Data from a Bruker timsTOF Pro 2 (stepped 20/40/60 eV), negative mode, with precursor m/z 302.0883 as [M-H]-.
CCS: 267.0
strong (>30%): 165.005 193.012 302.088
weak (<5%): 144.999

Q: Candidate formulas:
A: C14H14FN5S (+0.6 ppm), C10H22FNO4S2 (-6.1 ppm), C7H19Cl2N7O2 (-7.1 ppm); 43 CHNOPSFCl formulas within 10 ppm
Q: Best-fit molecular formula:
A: C14H14FN5S
Q: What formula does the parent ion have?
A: C14H13FN5S-
Q: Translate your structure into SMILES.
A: c1(-c2nnc(SCc3nccn3CC)[nH]2)ccccc1F
